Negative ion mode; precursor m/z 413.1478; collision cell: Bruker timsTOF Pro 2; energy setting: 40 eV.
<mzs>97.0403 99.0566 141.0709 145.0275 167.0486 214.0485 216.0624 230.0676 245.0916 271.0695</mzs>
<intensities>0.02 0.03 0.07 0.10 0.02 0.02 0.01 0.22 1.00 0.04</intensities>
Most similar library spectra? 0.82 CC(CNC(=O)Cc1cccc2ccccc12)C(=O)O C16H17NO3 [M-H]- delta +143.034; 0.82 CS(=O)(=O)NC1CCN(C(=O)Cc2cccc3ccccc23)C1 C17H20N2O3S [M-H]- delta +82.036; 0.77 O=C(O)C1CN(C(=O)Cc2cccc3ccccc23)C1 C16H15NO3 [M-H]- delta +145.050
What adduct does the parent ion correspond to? [M-H]-
Deduce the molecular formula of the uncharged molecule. C23H21F3N2O2
Determine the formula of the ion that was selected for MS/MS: C23H20F3N2O2-
Which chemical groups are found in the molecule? amide, benzene ring, trifluoromethyl
Give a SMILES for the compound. CC(NC(=O)CNC(=O)Cc1cccc2ccccc12)c1cccc(C(F)(F)F)c1
